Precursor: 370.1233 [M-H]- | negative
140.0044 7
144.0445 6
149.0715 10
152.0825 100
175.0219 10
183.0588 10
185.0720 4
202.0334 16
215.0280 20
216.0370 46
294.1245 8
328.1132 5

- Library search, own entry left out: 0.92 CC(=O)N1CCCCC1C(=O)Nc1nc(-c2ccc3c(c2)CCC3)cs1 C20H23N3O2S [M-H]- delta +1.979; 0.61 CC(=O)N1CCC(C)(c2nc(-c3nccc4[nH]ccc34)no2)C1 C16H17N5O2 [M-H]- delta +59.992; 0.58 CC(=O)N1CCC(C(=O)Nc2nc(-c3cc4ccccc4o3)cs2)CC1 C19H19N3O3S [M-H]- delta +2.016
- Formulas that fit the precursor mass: C19H21N3O3S (+0.6 ppm), C27H17NO (-1.2 ppm), C13H22N7O2PS (+3.4 ppm), C10H26N7O2PS2 (-5.7 ppm), C11H26ClN7OS2 (-6.2 ppm); 92 CHNOPSFCl formulas within 10 ppm
- Which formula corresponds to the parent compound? C19H21N3O3S
- Formula, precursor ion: C19H20N3O3S-
- Main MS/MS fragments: 216.0370 C11H8N2OS-, 215.0280 C11H7N2OS-, 202.0334 C11H8NOS-
- Please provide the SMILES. CC(=O)N1CCCCC1C(=O)Nc1nc(-c2ccc3c(c2)CCO3)cs1
- Name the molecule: 1-acetyl-N-[4-(2,3-dihydro-1-benzofuran-5-yl)-1,3-thiazol-2-yl]piperidine-2-carboxamide
- Instrument: Bruker timsTOF Pro 2
- CE: 60 eV
- Collision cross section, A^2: 199.9
